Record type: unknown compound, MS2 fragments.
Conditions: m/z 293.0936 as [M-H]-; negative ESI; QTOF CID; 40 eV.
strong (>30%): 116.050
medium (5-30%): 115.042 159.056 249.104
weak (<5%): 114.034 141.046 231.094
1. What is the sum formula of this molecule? C17H14N2O3
2. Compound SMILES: c1(CNC(=O)c2ccc3[nH]ccc3c2)cccc(C(=O)O)c1
